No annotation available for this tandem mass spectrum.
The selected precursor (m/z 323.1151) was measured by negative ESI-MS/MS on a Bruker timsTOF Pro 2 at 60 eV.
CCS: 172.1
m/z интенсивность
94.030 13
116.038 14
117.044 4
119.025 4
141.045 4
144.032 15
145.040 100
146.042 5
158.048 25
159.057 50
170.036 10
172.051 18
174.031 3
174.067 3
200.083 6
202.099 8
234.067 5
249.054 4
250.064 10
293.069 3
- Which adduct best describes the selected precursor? [M-H]-
- So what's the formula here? C17H16N4O3
- Give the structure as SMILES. CCN(Cc1nc2ccccc2c(=O)[nH]1)C(=O)c1cc[nH]c(=O)c1
- Molecule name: N-ethyl-2-oxo-N-[(4-oxo-3,4-dihydroquinazolin-2-yl)methyl]-1,2-dihydropyridine-4-carboxamide
